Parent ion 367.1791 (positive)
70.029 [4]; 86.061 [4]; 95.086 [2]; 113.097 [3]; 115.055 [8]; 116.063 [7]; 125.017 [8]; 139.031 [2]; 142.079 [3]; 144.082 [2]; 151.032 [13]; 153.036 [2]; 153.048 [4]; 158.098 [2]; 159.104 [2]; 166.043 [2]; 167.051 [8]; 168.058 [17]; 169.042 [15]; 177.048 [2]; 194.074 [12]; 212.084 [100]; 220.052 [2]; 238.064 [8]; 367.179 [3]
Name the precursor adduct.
[M+H]+
Neutral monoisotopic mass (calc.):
366.1710
Molecular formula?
C19H27ClN2O3
Elucidated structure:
CC1C(c2cccc(Cl)c2)OCCN1C(=O)NCCC1CCCOC1
Which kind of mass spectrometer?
Bruker timsTOF Pro 2
Collision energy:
40 eV
Collision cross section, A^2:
184.4
